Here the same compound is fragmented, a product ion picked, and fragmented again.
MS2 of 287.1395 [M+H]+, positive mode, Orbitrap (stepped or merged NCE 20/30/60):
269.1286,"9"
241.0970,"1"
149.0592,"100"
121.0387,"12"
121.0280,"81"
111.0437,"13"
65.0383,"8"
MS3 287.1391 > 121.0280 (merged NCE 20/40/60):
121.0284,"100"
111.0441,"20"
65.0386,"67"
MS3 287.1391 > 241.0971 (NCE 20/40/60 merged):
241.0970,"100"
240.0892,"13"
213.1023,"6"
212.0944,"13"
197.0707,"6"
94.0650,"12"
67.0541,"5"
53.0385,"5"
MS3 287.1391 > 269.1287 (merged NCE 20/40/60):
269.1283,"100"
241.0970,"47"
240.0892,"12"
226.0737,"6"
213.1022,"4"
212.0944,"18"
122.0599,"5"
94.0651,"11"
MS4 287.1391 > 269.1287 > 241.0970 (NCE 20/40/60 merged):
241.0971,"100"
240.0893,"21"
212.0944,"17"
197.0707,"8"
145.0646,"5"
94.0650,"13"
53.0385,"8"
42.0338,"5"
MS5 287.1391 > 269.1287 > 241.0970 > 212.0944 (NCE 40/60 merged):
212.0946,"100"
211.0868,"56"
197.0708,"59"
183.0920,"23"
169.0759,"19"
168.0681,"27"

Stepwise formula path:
C16H19N2O3+ -(C9H14N2O)-> C7H5O2+
C16H19N2O3+ -(C2H6O)-> C14H13N2O2+
C16H19N2O3+ -(H2O)-> C16H17N2O2+ -(C2H4)-> C14H13N2O2+ -(CHO)-> C13H12N2O+
{"formula": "C16H18N2O3", "smiles": "c1(=O)c(NC(=O)c2ccc(OCC)cc2)c(C)ccn1C"}
